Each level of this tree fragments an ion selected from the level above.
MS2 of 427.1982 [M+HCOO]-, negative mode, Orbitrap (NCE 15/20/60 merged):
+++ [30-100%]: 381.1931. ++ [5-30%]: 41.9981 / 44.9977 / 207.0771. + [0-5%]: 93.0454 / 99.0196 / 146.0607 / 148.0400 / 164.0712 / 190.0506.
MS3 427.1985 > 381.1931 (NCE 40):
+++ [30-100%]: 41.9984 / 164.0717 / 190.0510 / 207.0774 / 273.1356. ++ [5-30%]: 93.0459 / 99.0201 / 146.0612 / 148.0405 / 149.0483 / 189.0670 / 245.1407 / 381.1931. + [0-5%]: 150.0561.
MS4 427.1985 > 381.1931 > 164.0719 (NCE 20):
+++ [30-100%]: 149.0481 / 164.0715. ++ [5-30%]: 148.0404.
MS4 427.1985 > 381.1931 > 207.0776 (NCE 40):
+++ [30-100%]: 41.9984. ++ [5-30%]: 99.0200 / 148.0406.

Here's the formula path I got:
C22H27N4O5- -(CH2O2)-> C21H25N4O3- -(C12H15N3O)-> C9H10NO2-
C22H27N4O5- -(CH2O2)-> C21H25N4O3- -(C11H14N2)-> C10H11N2O3-
{"formula": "C21H26N4O3", "smiles": "O=C(NCC(=O)NCC1CCN(c2ccncc2)CC1)c1cccc(OC)c1"}
